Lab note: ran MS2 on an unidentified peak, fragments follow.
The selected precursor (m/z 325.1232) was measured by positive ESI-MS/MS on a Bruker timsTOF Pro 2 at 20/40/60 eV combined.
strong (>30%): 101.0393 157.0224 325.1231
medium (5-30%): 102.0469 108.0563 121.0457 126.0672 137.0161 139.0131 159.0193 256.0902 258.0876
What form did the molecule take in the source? [M+H]+. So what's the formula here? C15H18ClFN4O. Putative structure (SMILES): Fc1cccc(Cl)c1CCN1CCOC(Cn2cncn2)C1. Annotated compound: 4-[2-(2-chloro-6-fluorophenyl)ethyl]-2-[(1H-1,2,4-triazol-1-yl)methyl]morpholine.
